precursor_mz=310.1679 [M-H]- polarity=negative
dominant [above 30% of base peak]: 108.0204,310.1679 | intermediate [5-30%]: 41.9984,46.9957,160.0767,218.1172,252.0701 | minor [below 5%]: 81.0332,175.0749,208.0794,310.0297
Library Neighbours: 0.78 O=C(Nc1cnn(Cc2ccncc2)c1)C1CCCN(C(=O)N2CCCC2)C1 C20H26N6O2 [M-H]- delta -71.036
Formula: C17H21N5O
Fragments: 218.1172 C11H14N4O-; 175.0749 C9H9N3O-; 108.0204 C4H2N3O-; 81.0332 C3H3N3-; 41.9984 CNO-
Groups: amide, primary amine, pyridine, pyrazole
Smiles: NC1CC2CC(C(=O)Nc3cnn(Cc4cccnc4)c3)CC12
Instrument: Orbitrap ID-X, MSn scans merged into one pseudo-MS2
Collision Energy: merged NCE 20/40/45/60
